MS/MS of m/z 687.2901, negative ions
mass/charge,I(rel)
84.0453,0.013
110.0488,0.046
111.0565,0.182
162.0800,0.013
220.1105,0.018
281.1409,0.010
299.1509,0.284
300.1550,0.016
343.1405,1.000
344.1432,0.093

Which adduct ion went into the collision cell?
[2M-H]-
Formula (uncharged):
C17H20N4O4
Name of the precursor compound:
6-({1-[5-(propan-2-yl)-1,2,4-oxadiazol-3-yl]cyclopentyl}carbamoyl)pyridine-2-carboxylic acid
Which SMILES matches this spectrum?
O=C(NC1(c2noc(C(C)C)n2)CCCC1)c1cccc(C(=O)O)n1
MS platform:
Bruker timsTOF Pro 2
Which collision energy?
stepped 20/40/60 eV
Collision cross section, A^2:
257.6
